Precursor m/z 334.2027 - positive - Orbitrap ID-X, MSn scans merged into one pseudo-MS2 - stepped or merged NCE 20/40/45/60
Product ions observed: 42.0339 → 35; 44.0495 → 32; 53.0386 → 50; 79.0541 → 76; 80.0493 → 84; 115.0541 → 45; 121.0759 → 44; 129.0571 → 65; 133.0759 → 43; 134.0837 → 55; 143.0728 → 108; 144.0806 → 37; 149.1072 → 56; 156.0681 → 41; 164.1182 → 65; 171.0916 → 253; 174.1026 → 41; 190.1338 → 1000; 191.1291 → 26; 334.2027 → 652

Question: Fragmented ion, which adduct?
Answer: [M+H]+
Question: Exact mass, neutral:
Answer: 333.1953
Question: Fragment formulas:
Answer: 190.1338 C11H16N3+, 171.0916 C11H11N2+, 164.1182 C9H14N3+, 149.1072 C9H13N2+, 129.0571 C9H7N+
Question: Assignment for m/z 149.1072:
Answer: C9H13N2+
Question: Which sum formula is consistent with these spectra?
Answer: C20H23N5
Question: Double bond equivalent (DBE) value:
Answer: 12
Question: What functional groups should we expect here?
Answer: benzene ring, pyridine, piperazine, pyrimidine
Question: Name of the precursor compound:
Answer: 4-[4-(2,5,6-trimethylpyrimidin-4-yl)piperazin-1-yl]quinoline
Question: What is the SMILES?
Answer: Cc1nc(C)c(C)c(N2CCN(c3ccnc4ccccc34)CC2)n1
